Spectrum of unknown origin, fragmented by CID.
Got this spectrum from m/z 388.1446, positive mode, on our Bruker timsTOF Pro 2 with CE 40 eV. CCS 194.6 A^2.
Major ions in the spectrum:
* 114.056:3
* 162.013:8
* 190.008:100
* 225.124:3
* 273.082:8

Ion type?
[M+H]+
What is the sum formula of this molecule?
C18H21N5O3S
Functional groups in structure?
amide, piperidine, morpholine, thiazole, pyrimidine
Best-matching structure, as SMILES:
O=C(C1CCCCN1C(=O)c1cnc(-c2ncccn2)s1)N1CCOCC1
